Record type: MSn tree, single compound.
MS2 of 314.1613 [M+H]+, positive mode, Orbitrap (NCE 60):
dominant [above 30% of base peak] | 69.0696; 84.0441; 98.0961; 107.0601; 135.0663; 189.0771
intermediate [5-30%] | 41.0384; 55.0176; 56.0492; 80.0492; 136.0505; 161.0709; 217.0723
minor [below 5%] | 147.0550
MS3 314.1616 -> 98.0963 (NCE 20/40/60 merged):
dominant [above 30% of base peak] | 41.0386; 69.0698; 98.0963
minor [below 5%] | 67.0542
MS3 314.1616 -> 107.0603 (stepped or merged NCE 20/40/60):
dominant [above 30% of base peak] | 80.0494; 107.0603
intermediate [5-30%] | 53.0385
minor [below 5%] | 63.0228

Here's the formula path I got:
C16H20N5O2+ -(C10H8N4O2)-> C6H12N+
C16H20N5O2+ -(C10H13N3O2)-> C6H7N2+
1. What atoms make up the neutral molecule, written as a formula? C16H19N5O2
2. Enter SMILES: O=C(Nc1ccc2n[nH]nc2c1)C1CC(=O)N(C2CCCC2)C1
